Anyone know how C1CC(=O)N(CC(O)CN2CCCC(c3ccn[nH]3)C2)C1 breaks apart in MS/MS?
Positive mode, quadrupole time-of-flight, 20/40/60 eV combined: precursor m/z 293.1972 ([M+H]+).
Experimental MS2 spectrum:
293.198 100,
142.087 50,
98.061 40,
190.135 23,
70.066 9,
124.077 5,
133.077 3,
86.060 3,
96.082 3,
81.045 3,
121.077 3,
275.187 3,
69.034 3,
108.081 2,
164.118 2,
131.061 2
